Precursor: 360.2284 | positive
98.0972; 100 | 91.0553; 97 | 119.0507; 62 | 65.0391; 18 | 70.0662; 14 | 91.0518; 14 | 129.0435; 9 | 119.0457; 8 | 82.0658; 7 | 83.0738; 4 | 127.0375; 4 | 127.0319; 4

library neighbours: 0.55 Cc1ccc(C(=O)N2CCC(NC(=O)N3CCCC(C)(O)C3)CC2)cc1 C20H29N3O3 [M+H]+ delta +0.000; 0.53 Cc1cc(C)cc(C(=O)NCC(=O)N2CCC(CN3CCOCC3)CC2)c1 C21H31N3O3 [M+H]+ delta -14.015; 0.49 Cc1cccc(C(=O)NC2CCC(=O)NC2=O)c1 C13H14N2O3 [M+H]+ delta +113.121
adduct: [M+NH4]+
candidate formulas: C20H26N2O3 (+0.7 ppm), C12H31ClN6OS (-6.7 ppm), C15H24F2N6O (-9.9 ppm); 39 CHNOPSFCl formulas within 10 ppm
formula: C20H26N2O3
groups: amide; lactam; phenol; benzene ring; piperidine
smiles: O=C(C1CCc2cccc(O)c21)N1CCC(N2CCCCC2=O)CC1
instrument: Bruker timsTOF Pro 2
collision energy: 60 eV
ccs: 189.2
